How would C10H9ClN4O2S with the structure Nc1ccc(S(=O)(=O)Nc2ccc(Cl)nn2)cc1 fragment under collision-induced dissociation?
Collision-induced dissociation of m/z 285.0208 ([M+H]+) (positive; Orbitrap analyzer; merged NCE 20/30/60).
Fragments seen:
65.0382 262
80.0491 53
92.0492 424 C6H6N+
108.0441 343
110.0597 122
130.0165 30 C4H5ClN3+
156.0112 999 C6H6NO2S+
285.0208 83 C10H10ClN4O2S+
